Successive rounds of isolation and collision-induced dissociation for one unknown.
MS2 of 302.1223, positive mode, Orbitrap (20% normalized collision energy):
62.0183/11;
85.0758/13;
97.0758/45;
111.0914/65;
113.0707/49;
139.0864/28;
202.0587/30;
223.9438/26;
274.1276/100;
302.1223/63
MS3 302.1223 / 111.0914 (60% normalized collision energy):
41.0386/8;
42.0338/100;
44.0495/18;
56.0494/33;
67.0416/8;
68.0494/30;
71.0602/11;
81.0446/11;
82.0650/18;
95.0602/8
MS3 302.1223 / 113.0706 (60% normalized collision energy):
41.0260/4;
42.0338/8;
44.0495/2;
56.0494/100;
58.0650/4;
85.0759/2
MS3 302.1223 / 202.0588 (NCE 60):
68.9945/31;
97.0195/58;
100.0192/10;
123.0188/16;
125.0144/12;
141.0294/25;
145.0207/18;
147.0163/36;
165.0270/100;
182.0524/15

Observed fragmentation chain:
C12H15F3N5O+, minus C6H4F3N3O gives C6H11N2+
C12H15F3N5O+, minus C7H6F3N3 gives C5H9N2O+
C12H15F3N5O+, minus C4H8N2O gives C8H7F3N3+
adduct	[M+H]+
formula	C12H14F3N5O
smiles	O=C1CN(C2CN(c3nccc(C(F)(F)F)n3)C2)CCN1
